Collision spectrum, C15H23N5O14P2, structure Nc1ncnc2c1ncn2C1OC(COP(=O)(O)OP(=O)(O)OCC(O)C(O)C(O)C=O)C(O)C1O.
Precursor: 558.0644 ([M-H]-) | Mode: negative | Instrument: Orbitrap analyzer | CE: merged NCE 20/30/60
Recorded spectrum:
mz = [78.9587,96.9693,134.0471,150.9800,158.9253,192.9903,211.0007,230.9456,290.9665,346.0539,408.0098,558.0620]
abundance = [100,27,13,3,20,4,9,2,4,90,6,57]
ion = ["O3P-","H2O4P-","C5H4N5-","C3H4O5P-","HO6P2-","C5H6O6P-","C5H8O7P-","","","","","C15H22N5O14P2-"]
